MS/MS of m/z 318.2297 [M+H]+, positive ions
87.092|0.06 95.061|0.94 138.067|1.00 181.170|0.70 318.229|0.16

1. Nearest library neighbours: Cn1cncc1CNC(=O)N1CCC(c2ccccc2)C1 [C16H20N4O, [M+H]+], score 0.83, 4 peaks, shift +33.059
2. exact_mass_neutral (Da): 317.2216
3. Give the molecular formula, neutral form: C17H27N5O
4. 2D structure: Cn1ccnc1CNC(=O)N1CCN(C2CC3CCC2C3)CC1
5. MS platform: Bruker timsTOF Pro 2
6. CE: stepped 20/40/60 eV
7. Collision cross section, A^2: 186.6
